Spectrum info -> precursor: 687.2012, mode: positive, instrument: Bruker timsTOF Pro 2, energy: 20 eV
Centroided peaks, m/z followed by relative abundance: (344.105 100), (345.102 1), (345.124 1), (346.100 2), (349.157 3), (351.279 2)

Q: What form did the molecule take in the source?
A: [2M+H]+
Q: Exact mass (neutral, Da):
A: 343.0968
Q: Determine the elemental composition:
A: C17H14FN3O4
Q: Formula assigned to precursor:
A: C34H29F2N6O8+
